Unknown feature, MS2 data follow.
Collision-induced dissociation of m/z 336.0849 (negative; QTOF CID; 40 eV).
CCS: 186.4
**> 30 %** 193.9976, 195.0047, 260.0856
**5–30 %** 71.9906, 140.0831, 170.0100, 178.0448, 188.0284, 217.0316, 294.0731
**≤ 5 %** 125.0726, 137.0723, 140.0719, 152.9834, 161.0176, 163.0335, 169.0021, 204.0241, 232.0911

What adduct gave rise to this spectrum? [M-H]-
Q: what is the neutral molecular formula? C15H19N3O2S2
Structure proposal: CC(=O)NC(C(=O)Nc1nc(-c2ccc(C)s2)cs1)C(C)C
